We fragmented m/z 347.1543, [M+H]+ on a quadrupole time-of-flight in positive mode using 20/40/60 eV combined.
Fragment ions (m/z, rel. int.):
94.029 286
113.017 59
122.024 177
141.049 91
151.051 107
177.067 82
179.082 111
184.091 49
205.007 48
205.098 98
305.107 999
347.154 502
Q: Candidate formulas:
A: C11H28Cl2N6S (-0.9 ppm), C11H21F3N4O5 (+1.8 ppm), C17H22N4O2S (+2.0 ppm), C15H24FN2O4P (+3.6 ppm), C14H24Cl2N6 (+8.9 ppm); 69 CHNOPSFCl formulas within 10 ppm
Q: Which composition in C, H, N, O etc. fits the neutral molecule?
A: C17H22N4O2S
Q: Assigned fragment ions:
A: 305.107 C14H17N4O2S+, 205.098 C11H13N2O2+, 179.082 C9H11N2O2+, 177.067 C9H9N2O2+, 151.051 C7H7N2O2+, 141.049 C6H9N2S+, 122.024 C6H4NO2+, 94.029 C5H4NO+
Q: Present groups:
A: amide; pyridine; thiazole
Q: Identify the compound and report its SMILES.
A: CC(C)Oc1cccc(C(=O)N2CCCN(c3nccs3)CC2)n1
Q: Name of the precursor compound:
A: 1-[6-(propan-2-yloxy)pyridine-2-carbonyl]-4-(1,3-thiazol-2-yl)-1,4-diazepane
